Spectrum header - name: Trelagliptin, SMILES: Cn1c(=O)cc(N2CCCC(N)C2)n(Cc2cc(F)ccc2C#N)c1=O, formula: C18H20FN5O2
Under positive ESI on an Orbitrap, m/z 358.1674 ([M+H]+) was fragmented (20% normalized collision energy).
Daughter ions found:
mass|Abund [%]|assignment
84.080|6|C5H10N+
151.086|3|
169.096|4|
207.099|3|C10H13N3O2+
284.119|5|C16H15FN3O+
301.146|5|C16H18FN4O+
341.140|53|C18H18FN4O2+
358.167|100|C18H21FN5O2+
